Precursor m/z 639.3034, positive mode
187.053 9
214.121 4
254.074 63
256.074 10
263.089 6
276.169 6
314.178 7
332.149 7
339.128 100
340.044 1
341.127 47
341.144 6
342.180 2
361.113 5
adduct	[2M+Na]+
neutral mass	308.1558
formula	C16H24N2O2S
name	N-{2-[1-(1-methylcyclobutyl)-N-[(5-methylthiophen-2-yl)methyl]formamido]ethyl}acetamide
smiles	CC(=O)NCCN(Cc1ccc(C)s1)C(=O)C1(C)CCC1
instrument	Bruker timsTOF Pro 2
collision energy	40 eV
ccs	246.5
